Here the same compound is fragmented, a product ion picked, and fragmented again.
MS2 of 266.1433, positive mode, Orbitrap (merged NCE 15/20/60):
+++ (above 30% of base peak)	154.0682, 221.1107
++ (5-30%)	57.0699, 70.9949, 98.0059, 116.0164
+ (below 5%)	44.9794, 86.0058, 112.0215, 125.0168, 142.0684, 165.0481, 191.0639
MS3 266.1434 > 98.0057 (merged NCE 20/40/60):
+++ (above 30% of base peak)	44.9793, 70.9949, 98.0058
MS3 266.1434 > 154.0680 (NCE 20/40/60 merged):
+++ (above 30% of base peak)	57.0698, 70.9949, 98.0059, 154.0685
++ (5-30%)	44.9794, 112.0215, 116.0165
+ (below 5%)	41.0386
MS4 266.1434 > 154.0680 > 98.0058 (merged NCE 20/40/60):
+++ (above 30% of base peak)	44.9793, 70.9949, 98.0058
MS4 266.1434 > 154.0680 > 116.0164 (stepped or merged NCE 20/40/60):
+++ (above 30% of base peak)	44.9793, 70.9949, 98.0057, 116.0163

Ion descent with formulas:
C12H20N5S+ -(C8H16N4)-> C4H4NS+
C12H20N5S+ -(C4H8N4)-> C8H12NS+ -(C4H8)-> C4H4NS+
Question: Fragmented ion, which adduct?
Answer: [M+H]+
Question: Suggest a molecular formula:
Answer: C12H19N5S
Question: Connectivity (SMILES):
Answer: s1cc(Cn2cc(C(C)N)nn2)nc1C(C)(C)C
